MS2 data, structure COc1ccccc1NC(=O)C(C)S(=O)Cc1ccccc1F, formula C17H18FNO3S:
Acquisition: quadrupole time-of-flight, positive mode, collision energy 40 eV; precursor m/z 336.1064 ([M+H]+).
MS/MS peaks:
[123.0685] 999
[109.0456] 645 (C7H6F+)
[108.0454] 454
[148.0767] 183
[217.0908] 167
[232.1143] 108
[136.0768] 107
[150.0557] 89
[179.0946] 63 (C10H13NO2+)
[80.0507] 52
[122.0608] 30
[83.0304] 28
Ion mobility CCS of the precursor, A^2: 170.0
